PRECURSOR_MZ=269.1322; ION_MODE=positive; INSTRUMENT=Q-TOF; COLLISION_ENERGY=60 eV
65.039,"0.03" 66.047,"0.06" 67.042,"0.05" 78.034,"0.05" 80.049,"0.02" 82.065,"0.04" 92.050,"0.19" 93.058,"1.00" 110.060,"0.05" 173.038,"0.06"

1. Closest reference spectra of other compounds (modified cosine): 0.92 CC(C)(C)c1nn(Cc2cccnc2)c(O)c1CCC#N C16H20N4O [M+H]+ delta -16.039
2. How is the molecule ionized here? [M+H]+
3. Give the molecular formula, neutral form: C13H20N2O2S
4. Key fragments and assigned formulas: 173.038 C6H9N2O2S+; 93.058 C6H7N+; 92.050 C6H6N+; 82.065 C5H8N+; 78.034 C5H4N+; 67.042 C4H5N+; 66.047 C5H6+
5. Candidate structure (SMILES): CCC1CCCC1NS(=O)(=O)c1ccc(C)nc1
6. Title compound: N-(2-ethylcyclopentyl)-6-methylpyridine-3-sulfonamide
